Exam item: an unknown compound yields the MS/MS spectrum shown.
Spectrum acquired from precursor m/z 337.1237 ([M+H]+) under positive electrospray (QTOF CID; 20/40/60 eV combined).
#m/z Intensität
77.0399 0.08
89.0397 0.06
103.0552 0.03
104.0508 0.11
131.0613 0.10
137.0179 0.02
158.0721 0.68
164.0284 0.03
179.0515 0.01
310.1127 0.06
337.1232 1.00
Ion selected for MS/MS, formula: C17H17N6S+
Interpret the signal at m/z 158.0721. C9H8N3+
MolecularFormula: C17H16N6S
In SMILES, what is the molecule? CCc1cc2c(NCc3cccc(-n4cncn4)c3)ncnc2s1
